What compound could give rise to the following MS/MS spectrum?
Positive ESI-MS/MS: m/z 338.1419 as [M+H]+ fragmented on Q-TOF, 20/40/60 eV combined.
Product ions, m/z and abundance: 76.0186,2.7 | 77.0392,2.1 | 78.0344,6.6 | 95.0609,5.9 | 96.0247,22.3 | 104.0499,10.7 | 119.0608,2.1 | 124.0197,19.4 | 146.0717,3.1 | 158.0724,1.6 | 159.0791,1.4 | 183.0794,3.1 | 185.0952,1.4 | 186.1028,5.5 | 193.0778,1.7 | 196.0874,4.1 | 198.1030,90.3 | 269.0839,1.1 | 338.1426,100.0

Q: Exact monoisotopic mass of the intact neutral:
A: 337.1339
Q: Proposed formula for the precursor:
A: C18H17FN5O+
Q: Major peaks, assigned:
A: 198.1030 C12H12N3+; 196.0874 C12H10N3+; 186.1028 C11H12N3+; 146.0717 C8H8N3+; 124.0197 C6H3FNO+; 96.0247 C5H3FN+
Q: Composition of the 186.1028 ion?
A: C11H12N3+
Q: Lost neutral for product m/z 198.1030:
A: C6H5FN2O
Q: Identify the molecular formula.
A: C18H16FN5O
Q: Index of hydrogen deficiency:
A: 13
Q: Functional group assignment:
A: amide; benzene ring; pyridine; pyrrolidine; aryl fluoride
Q: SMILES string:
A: c1ncc(F)cc1C(=O)N1CCCC1c1nc(-c2ccccc2)n[nH]1
